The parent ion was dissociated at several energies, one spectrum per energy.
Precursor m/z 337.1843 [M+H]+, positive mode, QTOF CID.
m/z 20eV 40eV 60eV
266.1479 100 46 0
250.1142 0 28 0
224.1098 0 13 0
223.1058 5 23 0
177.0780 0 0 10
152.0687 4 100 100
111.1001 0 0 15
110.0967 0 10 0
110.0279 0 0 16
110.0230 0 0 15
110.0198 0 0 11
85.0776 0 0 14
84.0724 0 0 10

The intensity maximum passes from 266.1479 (C11H19F3N3O+) at low energy to 152.0687 (C6H9F3N+) at high energy.
{"formula": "C14H23F3N4O2", "smiles": "CCNC(=O)N1CCN(C2CCCN(CC(F)(F)F)C2=O)CC1"}
